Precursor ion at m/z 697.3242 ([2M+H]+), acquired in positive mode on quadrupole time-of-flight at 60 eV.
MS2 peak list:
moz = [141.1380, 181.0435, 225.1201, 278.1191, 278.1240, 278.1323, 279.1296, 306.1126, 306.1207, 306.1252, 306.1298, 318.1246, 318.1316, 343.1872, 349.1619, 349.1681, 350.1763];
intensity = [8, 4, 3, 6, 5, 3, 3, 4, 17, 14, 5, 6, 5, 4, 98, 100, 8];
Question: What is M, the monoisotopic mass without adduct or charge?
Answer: 348.1586
Question: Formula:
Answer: C20H20N4O2
Question: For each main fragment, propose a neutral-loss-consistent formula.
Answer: 318.1246 C19H16N3O2+; 306.1252 C18H16N3O2+
Question: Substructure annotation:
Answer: amide; lactam; benzene ring; imidazole
Question: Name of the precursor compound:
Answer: 1-methyl-N-[4-(1-methyl-1H-1,3-benzodiazol-2-yl)phenyl]-5-oxopyrrolidine-3-carboxamide
Question: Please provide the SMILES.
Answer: CN1CC(C(=O)Nc2ccc(-c3nc4ccccc4n3C)cc2)CC1=O
